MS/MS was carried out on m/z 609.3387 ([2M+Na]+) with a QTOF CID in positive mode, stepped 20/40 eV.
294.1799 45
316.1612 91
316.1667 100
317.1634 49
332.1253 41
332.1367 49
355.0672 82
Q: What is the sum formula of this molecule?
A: C15H23N3O3
